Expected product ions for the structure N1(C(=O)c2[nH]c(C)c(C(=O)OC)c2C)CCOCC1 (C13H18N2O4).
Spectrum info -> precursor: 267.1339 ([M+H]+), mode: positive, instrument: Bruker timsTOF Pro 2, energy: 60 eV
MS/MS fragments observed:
Peak m/z	rel. int.	assignment
65.039	419
70.028	328	C3H4NO+
79.018	550	C5H3O+
88.076	202	C4H10NO+
92.049	963	C6H6N+
120.045	999	C7H6NO+
122.060	295	C7H8NO+
148.040	308	C8H6NO2+
Ion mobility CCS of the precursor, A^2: 162.0
